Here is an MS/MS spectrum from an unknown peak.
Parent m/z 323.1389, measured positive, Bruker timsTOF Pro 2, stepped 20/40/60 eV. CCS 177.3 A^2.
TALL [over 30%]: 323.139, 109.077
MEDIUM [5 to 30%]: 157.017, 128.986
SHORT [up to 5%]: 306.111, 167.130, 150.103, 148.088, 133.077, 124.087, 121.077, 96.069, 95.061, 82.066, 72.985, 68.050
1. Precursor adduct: [M+H]+
2. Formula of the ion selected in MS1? C14H20ClN6O+
3. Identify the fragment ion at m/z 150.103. C8H12N3+
4. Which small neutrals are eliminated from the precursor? H3N (ammonia) to 306.111
5. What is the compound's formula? C14H19ClN6O
6. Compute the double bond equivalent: 8
7. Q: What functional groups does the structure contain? amide; primary amine; pyrrolidine; imidazole; pyrazole; aryl chloride
8. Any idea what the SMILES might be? C1(N)CN(C(=O)c2c(Cl)cnn2CC)CC1c1cncn1C
